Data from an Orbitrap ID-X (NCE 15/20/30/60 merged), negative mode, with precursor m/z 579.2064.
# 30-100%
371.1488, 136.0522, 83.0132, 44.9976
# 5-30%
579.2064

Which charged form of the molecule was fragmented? [M+HCOO]-
Mass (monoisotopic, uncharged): 534.2101
m/z 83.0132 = C4H3O2-
Neutral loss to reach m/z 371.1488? C7H12O7
What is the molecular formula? C27H34O11
Q: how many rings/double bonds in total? 11
What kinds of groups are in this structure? lactone; alcohol; methoxy; glycoside; benzene ring
Suggested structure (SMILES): COc1ccc(CC2C(=O)OCC2Cc2ccc(OC3OC(CO)C(O)C(O)C3O)c(OC)c2)cc1OC
What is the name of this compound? Styraxlignolide f
Has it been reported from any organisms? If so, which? Styrax japonicus
